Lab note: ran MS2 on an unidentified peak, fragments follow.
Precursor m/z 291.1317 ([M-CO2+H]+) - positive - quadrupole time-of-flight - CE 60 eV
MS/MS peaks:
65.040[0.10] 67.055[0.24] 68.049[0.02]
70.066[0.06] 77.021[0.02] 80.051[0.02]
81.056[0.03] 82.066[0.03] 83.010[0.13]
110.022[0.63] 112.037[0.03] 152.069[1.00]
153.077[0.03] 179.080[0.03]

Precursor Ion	C13H18F3N2O2+
Fragments	152.069 C6H9F3N+; 110.022 C3H3F3N+; 67.055 C5H7+
Formula	C14H17F3N2O4
Smiles	C1(NC(=O)C2(C(=O)O)CC=CC2)CCCN(CC(F)(F)F)C1=O
